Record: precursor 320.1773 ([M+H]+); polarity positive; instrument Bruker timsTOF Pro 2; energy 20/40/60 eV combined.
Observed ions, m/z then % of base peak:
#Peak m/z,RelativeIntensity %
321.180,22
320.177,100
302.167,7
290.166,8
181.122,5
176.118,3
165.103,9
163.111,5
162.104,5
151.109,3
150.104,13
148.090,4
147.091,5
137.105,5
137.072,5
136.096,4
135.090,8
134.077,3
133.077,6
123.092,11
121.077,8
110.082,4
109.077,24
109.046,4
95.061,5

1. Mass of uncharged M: 319.1696
2. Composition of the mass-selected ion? C17H23FN3O2+
3. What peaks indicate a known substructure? 109.046 = fluorobenzyl
4. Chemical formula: C17H22FN3O2
5. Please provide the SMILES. c1(OCCNC2CCOC2c2cnn(C)c2C)cccc(F)c1
